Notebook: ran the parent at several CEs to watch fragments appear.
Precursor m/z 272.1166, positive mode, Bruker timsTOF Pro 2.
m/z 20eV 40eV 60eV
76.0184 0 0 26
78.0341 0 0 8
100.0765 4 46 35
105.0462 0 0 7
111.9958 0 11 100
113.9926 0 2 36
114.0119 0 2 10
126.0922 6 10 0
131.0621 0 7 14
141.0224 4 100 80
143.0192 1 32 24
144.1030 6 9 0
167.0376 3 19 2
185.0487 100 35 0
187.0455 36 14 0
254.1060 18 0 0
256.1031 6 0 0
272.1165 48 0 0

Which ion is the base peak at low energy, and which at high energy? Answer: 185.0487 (C8H10ClN2O+) and 111.9958 (C5H3ClN+), respectively.
{"adduct": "[M+H]+", "formula": "C12H18ClN3O2", "smiles": "OC(CNc1ccc(Cl)cn1)CN1CCOCC1"}
